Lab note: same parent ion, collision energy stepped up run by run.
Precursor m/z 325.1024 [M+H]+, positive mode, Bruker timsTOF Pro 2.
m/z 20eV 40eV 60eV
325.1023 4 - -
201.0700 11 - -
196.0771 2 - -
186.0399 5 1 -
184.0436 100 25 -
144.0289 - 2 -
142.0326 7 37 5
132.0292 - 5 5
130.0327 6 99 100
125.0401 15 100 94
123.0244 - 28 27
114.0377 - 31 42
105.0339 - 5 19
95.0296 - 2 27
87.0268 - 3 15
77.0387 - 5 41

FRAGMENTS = 142.0326 C6H8NOS+; 125.0401 C7H6FO+; 123.0244 C7H4FO+; 114.0377 C5H8NS+; 105.0339 C7H5O+; 95.0296 C6H4F+; 77.0387 C6H5+
FORMULA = C15H17FN2O3S
SMILES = Cc1sc(=O)n(CCC(=O)NCc2ccc(O)c(F)c2)c1C
